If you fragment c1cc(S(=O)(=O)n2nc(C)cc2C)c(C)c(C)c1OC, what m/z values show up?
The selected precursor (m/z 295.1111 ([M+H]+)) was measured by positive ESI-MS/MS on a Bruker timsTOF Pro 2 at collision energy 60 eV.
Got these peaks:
**mid-size peaks (5-30%)** 115.055	120.058	119.050
**big peaks (30-100%)** 91.055	77.040	79.056	103.055	105.071	105.035
